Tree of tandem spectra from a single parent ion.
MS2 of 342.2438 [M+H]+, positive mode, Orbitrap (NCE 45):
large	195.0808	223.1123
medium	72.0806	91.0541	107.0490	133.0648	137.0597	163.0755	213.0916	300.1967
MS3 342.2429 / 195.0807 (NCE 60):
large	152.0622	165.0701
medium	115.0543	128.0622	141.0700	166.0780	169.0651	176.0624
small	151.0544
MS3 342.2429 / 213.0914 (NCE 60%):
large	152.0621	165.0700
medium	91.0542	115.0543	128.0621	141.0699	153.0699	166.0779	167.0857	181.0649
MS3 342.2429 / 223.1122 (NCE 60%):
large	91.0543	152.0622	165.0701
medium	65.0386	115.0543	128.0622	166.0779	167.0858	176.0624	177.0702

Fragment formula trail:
C22H32NO2+, minus C8H21NO gives C14H11O+
C22H32NO2+, minus C8H19N gives C14H13O2+
C22H32NO2+, minus C6H17NO gives C16H15O+
1. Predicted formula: C22H31NO2
2. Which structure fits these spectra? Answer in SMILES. CC(C)N(CCC(c1ccccc1)c1cc(CO)ccc1O)C(C)C
3. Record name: Desfesoterodine
